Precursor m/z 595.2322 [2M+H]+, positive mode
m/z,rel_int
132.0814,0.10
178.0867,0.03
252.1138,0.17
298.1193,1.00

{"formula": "C16H15N3O3", "fragments": "298.1193 C16H16N3O3+; 252.1138 C15H14N3O+; 132.0814 C9H10N+", "rdbe": "11", "smiles": "O=C(O)C1c2ccccc2CCN1C(=O)Cc1cncnc1", "name": "2-[2-(pyrimidin-5-yl)acetyl]-1,2,3,4-tetrahydroisoquinoline-1-carboxylic acid", "instrument": "Bruker timsTOF Pro 2", "collision_energy": "40 eV", "ccs": "233.1"}
